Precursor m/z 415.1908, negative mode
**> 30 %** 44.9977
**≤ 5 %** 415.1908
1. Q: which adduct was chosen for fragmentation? [M+HCOO]-
2. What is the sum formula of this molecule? C18H30N2O4S
3. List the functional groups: amide; sulfone; piperazine
4. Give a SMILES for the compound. O=C(CCC1CCCCC1)N1CCN(C(=O)C2CCS(=O)(=O)C2)CC1
5. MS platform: Orbitrap ID-X
6. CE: NCE 15%
